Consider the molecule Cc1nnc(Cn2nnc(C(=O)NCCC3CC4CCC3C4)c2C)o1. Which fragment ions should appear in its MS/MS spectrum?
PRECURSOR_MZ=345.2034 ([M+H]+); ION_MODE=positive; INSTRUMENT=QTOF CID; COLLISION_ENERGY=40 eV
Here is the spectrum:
strong (>30%): 109.040 [C5H5N2O+]
medium (5-30%): 205.170 150.067 [C7H8N3O+] 140.083 98.048 97.040 [C4H5N2O+] 95.086 [C7H11+] 85.040 [C3H5N2O+] 81.070 [C6H9+] 81.045 [C4H5N2+]
weak (<5%): 248.176 152.083 [C7H10N3O+] 140.144 [C9H18N+] 138.067 [C6H8N3O+] 126.067 [C5H8N3O+] 123.117 [C9H15+] 111.056 83.061 79.054 [C6H7+] 67.055 [C5H7+]
Collision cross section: 192.9
